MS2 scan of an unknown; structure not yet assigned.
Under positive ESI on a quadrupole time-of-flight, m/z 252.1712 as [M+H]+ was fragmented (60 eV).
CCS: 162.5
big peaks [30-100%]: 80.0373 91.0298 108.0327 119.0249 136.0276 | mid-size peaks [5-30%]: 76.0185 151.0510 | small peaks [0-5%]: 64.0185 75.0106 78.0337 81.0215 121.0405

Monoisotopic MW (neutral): 251.1634. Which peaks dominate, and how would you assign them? 136.0276 C6H4N2O2+; 119.0249 C6H3N2O+; 108.0327 C5H4N2O+. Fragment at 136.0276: C6H4N2O2+. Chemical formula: C13H21N3O2. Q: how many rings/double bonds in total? 5. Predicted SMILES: CCC(CC)N(C)C(=O)Nc1ccc(OC)nc1.
